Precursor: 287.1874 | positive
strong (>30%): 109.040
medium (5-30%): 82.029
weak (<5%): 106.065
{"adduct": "[M+H]+", "neutral_mass": "286.1794", "formula": "C16H22N4O", "rdbe": "8", "smiles": "Cc1c(C(=O)N(C)C(C)c2ccccn2)cnn1C(C)C", "instrument": "Bruker timsTOF Pro 2", "collision_energy": "60 eV", "ccs": "171.1"}
